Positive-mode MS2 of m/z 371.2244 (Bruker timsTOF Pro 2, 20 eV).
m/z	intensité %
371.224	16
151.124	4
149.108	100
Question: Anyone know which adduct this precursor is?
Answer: [M+H]+
Question: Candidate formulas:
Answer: C21H27FN4O (+0.6 ppm), C14H35N4O3PS (+1.0 ppm), C14H24F2N10 (+4.8 ppm), C13H28F2N6O4 (+8.4 ppm), C15H34N2O6S (+9.1 ppm); 47 CHNOPSFCl formulas within 10 ppm
Question: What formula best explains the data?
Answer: C21H27FN4O
Question: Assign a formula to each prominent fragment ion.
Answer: 149.108 C9H13N2+
Question: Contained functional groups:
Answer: amide; tertiary amine; benzene ring; pyridine; piperidine; aryl fluoride
Question: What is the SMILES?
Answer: CCN(C)c1ccc(CN2CCC(C(=O)Nc3ccc(F)cc3)CC2)cn1
Question: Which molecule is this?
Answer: 1-({6-[ethyl(methyl)amino]pyridin-3-yl}methyl)-N-(4-fluorophenyl)piperidine-4-carboxamide
